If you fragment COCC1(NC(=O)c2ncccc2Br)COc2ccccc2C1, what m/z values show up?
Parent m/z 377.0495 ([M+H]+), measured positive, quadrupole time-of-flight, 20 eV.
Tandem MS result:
345.024 100 C16H14BrN2O2+
145.065 59 C10H9O+
377.050 56 C17H18BrN2O3+
200.967 28 C6H6BrN2O+
133.065 25 C9H9O+
131.050 21 C9H7O+
163.076 13 C10H11O2+
177.092 12 C11H13O2+
CCS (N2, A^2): 173.9
